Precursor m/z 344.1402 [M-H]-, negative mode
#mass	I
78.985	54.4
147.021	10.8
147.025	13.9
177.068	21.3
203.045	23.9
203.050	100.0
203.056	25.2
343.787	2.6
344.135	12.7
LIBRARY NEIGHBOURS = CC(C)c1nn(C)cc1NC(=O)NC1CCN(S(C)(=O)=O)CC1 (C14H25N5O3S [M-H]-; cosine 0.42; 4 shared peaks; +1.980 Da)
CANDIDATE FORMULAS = C13H20F5N3O2 (-0.3 ppm), C14H29Cl2NO4 (+0.3 ppm), C13H23N5O4S (+1.2 ppm); 57 CHNOPSFCl formulas within 10 ppm
FORMULA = C13H23N5O4S
PRECURSOR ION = C13H22N5O4S-
FRAGMENTS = 203.050 C7H11N2O3S-; 78.985 CH3O2S-
GROUPS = methoxy, sulfonamide, urea, piperidine, pyrazole
SMILES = COCCn1cc(NC(=O)NC2CCN(S(C)(=O)=O)CC2)cn1
INSTRUMENT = Bruker timsTOF Pro 2
COLLISION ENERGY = 20 eV
CCS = 190.2
